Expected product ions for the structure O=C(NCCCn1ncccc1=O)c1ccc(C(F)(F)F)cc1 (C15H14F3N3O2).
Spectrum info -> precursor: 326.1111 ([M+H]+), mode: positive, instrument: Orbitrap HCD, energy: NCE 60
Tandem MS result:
97.0392 9 C4H5N2O+
109.0392 7 C5H5N2O+
127.0498 2
137.0706 16 C7H9N2O+
145.0257 4 C7H4F3+
173.0208 100 C8H4F3O+
230.0789 5 C11H11F3NO+
